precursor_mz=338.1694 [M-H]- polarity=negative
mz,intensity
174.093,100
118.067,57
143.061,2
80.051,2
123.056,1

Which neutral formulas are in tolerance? C12H29N5O2S2 (+1.2 ppm), C17H23F2N3O2 (+2.5 ppm), C10H26N7O4P (-5.0 ppm), C20H22FN3O (+5.9 ppm), C23H21N3 (+9.2 ppm); 31 CHNOPSFCl formulas within 10 ppm
Which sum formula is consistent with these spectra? C17H23F2N3O2
Name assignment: N-[4-(1-{[cyclopropyl(2,2-difluoroethyl)carbamoyl]amino}ethyl)phenyl]propanamide
Proposed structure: O=C(NC(C)c1ccc(NC(=O)CC)cc1)N(CC(F)F)C1CC1
Instrument: Bruker timsTOF Pro 2
Which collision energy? 40 eV
CCS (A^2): 190.1
